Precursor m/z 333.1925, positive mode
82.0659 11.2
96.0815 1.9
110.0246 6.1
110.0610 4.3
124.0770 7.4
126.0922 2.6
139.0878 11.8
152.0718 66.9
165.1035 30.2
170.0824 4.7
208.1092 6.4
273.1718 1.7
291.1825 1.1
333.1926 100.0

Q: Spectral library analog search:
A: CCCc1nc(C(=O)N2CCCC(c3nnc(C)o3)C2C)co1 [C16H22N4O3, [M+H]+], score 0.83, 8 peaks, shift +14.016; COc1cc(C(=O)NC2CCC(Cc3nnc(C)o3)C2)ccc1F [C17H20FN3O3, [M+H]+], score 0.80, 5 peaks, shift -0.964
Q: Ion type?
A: [M+H]+
Q: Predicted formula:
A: C17H24N4O3
Q: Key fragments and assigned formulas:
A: 165.1035 C9H13N2O+; 152.0718 C8H10NO2+; 139.0878 C7H11N2O+
Q: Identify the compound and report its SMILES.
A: Cc1nnc(C2CCCN(C(=O)c3nc(C(C)C)oc3C)C2C)o1
Q: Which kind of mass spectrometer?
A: Bruker timsTOF Pro 2
Q: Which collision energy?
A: stepped 20/40/60 eV
Q: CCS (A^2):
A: 179.5
